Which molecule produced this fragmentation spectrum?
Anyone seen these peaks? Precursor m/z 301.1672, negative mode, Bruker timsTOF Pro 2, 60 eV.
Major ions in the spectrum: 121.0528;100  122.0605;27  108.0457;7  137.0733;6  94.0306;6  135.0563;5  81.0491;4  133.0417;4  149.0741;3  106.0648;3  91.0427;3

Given [M-H]-, one obtains M = 301.1672 + 1.0073 = 302.1745 Da.
17 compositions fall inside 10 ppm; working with C16H22N4O2 (+0.7 ppm; RDBE 8).
Interpretation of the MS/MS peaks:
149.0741 C8H9N2O-, loss of C8H12N2O
137.0733 C7H9N2O-, loss of C9H12N2O
135.0563 C7H7N2O-, loss of C9H14N2O
133.0417 C7H5N2O-, loss of C9H16N2O
122.0605 C7H8NO-, loss of C9H13N3O
108.0457 C6H6NO-, loss of C10H15N3O
94.0306 C5H4NO-, loss of C11H17N3O
Interpreted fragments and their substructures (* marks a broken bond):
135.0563 *N(*)Cc1nc(C)ccc1O
133.0417 *N(*)Cc1nc(C)ccc1O
122.0605 *Cc1nc(C)ccc1O
108.0457 *c1nc(C)ccc1O
Assigned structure Cc1ccc(O)c(CN2CC(CO)C(c3cnn(C)c3)C2)n1; molecular formula C16H22N4O2.
